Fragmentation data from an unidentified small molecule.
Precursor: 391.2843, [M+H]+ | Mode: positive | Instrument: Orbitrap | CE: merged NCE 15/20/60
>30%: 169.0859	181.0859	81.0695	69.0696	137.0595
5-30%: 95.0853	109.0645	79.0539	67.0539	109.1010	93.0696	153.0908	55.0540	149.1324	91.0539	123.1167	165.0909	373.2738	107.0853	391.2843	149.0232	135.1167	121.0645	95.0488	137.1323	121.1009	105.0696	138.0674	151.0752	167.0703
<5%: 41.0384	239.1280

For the [M+H]+ case the neutral comes to 391.2843 - 1.0073 = 390.2770 Da.
Filtering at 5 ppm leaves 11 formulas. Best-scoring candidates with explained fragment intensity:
C24H38O4 0.0 ppm, 100%
C22H40F2OS +0.6 ppm, 85%
C17H38N6O2S -1.7 ppm, 86%
C18H39N4O3P +2.7 ppm, 72%
C17H35FN6O3 +4.0 ppm, 70%
Final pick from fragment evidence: C24H38O4, at 0.0 ppm, RDBE 6.
Fragment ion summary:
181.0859 C10H13O3+, loss of C14H26O
169.0859 C9H13O3+, loss of C15H26O
137.0595 C8H9O2+, loss of C16H30O2
109.0645 C7H9O+, loss of C17H30O3
95.0853 C7H11+, loss of C17H28O4
81.0695 C6H9+, loss of C18H30O4
69.0696 C5H9+, loss of C19H30O4; prenyl cation
Here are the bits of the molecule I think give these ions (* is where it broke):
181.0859 *CC1C(*)C(OC)=C(OC)C(=O)C1C
95.0853 *CCC=C(C)CC*
81.0695 *CCC=C(C)C
69.0696 *CC=C(C)C
Identity: antroquinonol, C24H38O4, structure COC1=C(OC)C(O)C(CC=C(C)CCC=C(C)CCC=C(C)C)C(C)C1=O.
Biosynthetic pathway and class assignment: Terpenoids; Meroterpenoids
Family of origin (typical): Polyporaceae
